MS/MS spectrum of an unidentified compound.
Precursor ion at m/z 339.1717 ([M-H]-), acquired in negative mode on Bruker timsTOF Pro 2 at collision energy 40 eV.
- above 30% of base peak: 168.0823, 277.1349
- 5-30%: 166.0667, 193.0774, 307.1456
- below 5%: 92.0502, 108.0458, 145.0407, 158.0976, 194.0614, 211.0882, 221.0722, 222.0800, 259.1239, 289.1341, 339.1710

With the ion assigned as [M-H]-, the free molecule has mass 339.1717 + 1.0073 = 340.1790.
How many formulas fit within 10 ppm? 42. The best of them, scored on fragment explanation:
C11H26FN6O3P +0.5 ppm, 97%
C20H24N2O3 +0.8 ppm, 96%
C10H22F2N8O3 +2.0 ppm, 88%
C13H21FN8O2 +5.4 ppm, 79%
Parsimony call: C20H24N2O3 (+0.8 ppm, RDBE 10) beats C11H26FN6O3P, which covers the fragments equally but needs more heteroatom kinds.
Reading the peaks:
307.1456 C19H19N2O2-, loss of methanol (CH4O)
277.1349 C18H17N2O-, loss of C2H6O2
193.0774 C13H9N2-, loss of C7H14O3
168.0823 C12H10N-, loss of C8H13NO3
166.0667 C12H8N-, loss of C8H15NO3
Match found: C20H24N2O3 / COC1(CNC(=O)c2ccccc2Nc2ccccc2)CCOCC1
